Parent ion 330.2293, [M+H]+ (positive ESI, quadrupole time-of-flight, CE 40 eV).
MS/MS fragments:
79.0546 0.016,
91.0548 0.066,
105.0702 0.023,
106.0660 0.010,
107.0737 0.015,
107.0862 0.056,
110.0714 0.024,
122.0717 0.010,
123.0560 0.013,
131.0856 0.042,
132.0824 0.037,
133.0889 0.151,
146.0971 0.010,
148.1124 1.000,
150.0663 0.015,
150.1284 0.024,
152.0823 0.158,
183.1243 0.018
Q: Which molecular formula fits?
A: C18H27N5O
Q: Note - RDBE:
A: 8
Q: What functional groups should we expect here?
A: tertiary amine; pyridine
Q: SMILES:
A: Cc1nc(C(C)C)ccc1CN(C)CC1OCCC1c1ncn[nH]1
